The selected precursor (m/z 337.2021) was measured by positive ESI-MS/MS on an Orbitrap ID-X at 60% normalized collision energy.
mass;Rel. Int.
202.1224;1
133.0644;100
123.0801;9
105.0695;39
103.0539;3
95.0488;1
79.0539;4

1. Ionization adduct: [M+H]+
2. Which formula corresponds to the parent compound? C20H24N4O
3. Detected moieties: amide; aniline nitrogen; benzene ring; piperazine
4. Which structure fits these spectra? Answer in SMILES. Cc1ccc(C(=O)N2CCN(c3ccc(C4CC4)nn3)CC2)c(C)c1
